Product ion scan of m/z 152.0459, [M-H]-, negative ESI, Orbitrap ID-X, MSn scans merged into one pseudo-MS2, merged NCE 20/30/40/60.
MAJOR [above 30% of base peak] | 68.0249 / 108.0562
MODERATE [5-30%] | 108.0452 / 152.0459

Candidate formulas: C6H7N3O2 (-4.2 ppm). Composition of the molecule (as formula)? C6H7N3O2. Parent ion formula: C6H6N3O2-. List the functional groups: carboxylic acid. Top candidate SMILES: O=C(O)C1(n2nccn2)CC1.
